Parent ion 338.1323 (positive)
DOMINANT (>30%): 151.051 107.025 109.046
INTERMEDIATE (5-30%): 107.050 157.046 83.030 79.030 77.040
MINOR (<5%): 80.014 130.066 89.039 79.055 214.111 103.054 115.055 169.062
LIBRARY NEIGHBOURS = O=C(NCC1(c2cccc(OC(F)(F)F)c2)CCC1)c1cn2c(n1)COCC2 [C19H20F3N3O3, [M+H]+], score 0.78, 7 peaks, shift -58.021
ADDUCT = [M+H]+
CANDIDATE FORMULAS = C18H21ClFNO2 (+1.6 ppm), C16H17F2N3O3 (+3.6 ppm), C19H16FN3O2 (+7.0 ppm); 58 CHNOPSFCl formulas within 10 ppm
FORMULA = C16H17F2N3O3
GROUPS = amide, benzene ring, imidazole
SMILES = CN(Cc1cccc(OC(F)F)c1)C(=O)c1cn2c(n1)COCC2
INSTRUMENT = Bruker timsTOF Pro 2
COLLISION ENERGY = 60 eV
